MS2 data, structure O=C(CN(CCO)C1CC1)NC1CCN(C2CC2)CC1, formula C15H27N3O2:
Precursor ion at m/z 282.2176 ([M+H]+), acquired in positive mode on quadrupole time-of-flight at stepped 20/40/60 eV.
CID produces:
-----
| 282.219 | 100 |,
| 122.097 | 72 |,
| 124.113 | 63 |,
| 114.092 | 50 |,
| 224.176 | 30 |,
| 96.081 | 19 |,
| 142.087 | 18 |,
| 167.119 | 18 |,
| 181.170 | 12 |,
| 70.065 | 11 |,
| 126.128 | 7 |,
| 74.060 | 6 |,
| 82.066 | 5 |,
| 84.081 | 5 |,
| 80.050 | 5 |,
| 141.139 | 4 |
-----
Ion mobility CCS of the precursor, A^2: 166.9
